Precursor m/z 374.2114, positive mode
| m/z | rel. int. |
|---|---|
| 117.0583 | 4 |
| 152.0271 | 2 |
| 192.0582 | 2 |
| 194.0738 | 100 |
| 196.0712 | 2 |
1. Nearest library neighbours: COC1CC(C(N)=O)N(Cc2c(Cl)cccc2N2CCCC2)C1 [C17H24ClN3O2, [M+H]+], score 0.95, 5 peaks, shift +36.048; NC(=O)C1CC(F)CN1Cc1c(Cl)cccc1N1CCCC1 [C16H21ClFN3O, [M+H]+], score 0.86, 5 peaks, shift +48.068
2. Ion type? [M+H]+
3. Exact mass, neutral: 373.2033
4. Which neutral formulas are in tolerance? C12H26F3N7O3 (-2.1 ppm), C20H28ClN5 (+2.1 ppm), C11H32N7O3PS (+4.4 ppm); 54 CHNOPSFCl formulas within 10 ppm
5. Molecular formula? C20H28ClN5
6. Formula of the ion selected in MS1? C20H29ClN5+
7. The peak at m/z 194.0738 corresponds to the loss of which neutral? C9H16N4
8. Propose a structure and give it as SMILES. CC(C)c1nc2n(n1)CC(NCc1c(Cl)cccc1N1CCCC1)CC2
9. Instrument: Bruker timsTOF Pro 2
10. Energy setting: 40 eV
11. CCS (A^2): 187.4
